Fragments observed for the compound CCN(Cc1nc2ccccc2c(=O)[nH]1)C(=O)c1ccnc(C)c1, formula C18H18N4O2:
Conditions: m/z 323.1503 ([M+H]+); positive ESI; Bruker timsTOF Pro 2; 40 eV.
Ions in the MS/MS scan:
strong (>30%): 92.050 [C6H6N+] 120.045 [C7H6NO+]
medium (5-30%): 147.056 [C8H7N2O+] 174.066 [C9H8N3O+] 202.097 [C11H12N3O+]
weak (<5%): 65.039 94.065 [C6H8N+] 129.045 [C8H5N2+] 159.056 [C9H7N2O+] 305.140 [C18H17N4O+]
Ion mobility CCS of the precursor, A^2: 178.2
